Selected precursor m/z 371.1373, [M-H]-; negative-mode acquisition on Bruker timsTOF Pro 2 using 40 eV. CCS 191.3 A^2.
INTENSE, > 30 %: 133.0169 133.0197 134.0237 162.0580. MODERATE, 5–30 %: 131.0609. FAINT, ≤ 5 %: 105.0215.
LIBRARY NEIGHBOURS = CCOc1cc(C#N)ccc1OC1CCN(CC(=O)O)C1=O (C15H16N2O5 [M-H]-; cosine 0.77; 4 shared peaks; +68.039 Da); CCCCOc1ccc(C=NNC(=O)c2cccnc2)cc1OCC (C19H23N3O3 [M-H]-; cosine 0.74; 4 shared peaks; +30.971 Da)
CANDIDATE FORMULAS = C9H22F2N10S2 (+2.0 ppm), C16H31ClFO2PS (-2.5 ppm), C18H20N4O5 (+3.2 ppm); 96 CHNOPSFCl formulas within 10 ppm
FORMULA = C18H20N4O5
FRAGMENTS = 162.0580 C9H8NO2-; 134.0237 C7H4NO2-
SMILES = CCOc1cc(C#N)ccc1OCC(=O)N(C)CC(=O)Nc1cc(C)on1
NAME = 2-(4-cyano-2-ethoxyphenoxy)-N-methyl-N-{[(5-methyl-1,2-oxazol-3-yl)carbamoyl]methyl}acetamide
